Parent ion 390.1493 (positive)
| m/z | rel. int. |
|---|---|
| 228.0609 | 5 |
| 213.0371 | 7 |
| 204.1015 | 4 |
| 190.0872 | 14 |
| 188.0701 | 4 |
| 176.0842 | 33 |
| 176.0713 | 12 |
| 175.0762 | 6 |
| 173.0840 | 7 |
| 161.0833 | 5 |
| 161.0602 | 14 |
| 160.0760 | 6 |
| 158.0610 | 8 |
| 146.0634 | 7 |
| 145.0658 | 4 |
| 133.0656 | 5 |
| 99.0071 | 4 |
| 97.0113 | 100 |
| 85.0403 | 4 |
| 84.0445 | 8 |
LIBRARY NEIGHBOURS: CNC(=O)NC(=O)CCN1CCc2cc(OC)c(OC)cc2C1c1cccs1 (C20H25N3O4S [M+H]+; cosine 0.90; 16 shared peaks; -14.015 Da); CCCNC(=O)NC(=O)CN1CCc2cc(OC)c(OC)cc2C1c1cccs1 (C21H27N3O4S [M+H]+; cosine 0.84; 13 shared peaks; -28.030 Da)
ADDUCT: [M+H]+
CANDIDATE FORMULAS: C18H21FN5O2P (+0.9 ppm), C19H23N3O4S (+2.8 ppm), C19H26ClF2NOS (+7.3 ppm); 109 CHNOPSFCl formulas within 10 ppm
FORMULA: C19H23N3O4S
FRAGMENTS: 190.0872 C11H12NO2+, 176.0713 C10H10NO2+, 161.0602 C10H9O2+, 97.0113 C5H5S+, 84.0445 C4H6NO+
RDBE: 10
SMILES: COc1cc2c(cc1OC)C(c1cccs1)N(CCC(=O)NC(N)=O)CC2
INSTRUMENT: Bruker timsTOF Pro 2
COLLISION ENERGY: 60 eV
CCS: 194.5
